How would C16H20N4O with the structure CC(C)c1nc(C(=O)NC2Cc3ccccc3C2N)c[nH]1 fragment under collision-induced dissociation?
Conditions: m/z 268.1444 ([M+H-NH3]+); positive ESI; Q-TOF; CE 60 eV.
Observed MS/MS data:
m/z (Th)	94.0527	109.0764	115.0545	117.0577	122.0478	130.0657	132.0811	137.0713
norm. int.	56.7	48.6	38.6	39.4	23.1	15.6	28.5	100.0
annotation	C5H6N2+	C6H9N2+	C9H7+	C8H7N+	C6H6N2O+	C9H8N+	C9H10N+	C7H9N2O+
CCS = 165.9
